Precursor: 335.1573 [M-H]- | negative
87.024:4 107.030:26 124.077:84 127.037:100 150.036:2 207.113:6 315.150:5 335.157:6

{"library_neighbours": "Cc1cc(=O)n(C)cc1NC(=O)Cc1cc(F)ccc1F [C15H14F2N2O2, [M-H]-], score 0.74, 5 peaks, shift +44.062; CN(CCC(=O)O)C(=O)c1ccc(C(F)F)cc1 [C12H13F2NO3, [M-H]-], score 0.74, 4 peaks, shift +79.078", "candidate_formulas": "C18H22F2N2O2 (-1.1 ppm), C11H22F2N8S (-3.1 ppm), C13H20N8O3 (-3.7 ppm); 41 CHNOPSFCl formulas within 10 ppm", "formula": "C18H22F2N2O2", "rdbe": "8", "groups": "amide, benzene ring, aryl fluoride", "smiles": "O=C(Cc1cc(F)ccc1F)NC1CCCC(C(=O)NC2CC2)C1", "instrument": "Bruker timsTOF Pro 2", "collision_energy": "stepped 20/40/60 eV", "ccs": "179.4"}
